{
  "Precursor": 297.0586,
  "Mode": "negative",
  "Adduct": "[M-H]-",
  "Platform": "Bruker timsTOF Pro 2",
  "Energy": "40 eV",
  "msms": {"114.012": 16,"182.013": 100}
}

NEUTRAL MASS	298.0655
FORMULA	C12H15ClN4OS
RDBE	7
GROUPS	amide; aryl chloride
SMILES	CC(C)Cc1nnc(NC(=O)c2cc(Cl)cn2C)s1
NAME	4-chloro-1-methyl-N-[5-(2-methylpropyl)-1,3,4-thiadiazol-2-yl]-1H-pyrrole-2-carboxamide
